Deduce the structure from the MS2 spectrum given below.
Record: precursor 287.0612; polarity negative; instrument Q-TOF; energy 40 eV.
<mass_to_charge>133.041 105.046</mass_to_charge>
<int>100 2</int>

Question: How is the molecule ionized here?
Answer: [M-H]-
Question: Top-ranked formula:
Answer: C13H12N4O2S
Question: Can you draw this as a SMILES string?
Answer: C(C)(=O)Nc1nc(Cn2ccc(C)c(C#N)c2=O)cs1
Question: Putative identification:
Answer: N-{4-[(3-cyano-4-methyl-2-oxo-1,2-dihydropyridin-1-yl)methyl]-1,3-thiazol-2-yl}acetamide
